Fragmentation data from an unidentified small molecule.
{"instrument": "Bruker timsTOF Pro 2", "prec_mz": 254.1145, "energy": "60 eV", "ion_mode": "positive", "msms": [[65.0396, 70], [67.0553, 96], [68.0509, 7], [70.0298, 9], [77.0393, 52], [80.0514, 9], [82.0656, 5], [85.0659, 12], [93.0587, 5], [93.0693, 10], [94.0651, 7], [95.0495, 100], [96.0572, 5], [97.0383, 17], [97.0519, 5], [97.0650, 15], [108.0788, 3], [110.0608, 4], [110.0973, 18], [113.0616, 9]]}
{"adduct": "[M+H]+", "precursor_ion": "C11H16N3O4+", "formula": "C11H15N3O4", "rdbe": "6", "smiles": "CC(NC(=O)C1(C(=O)O)CC1(C)C)c1ncon1"}
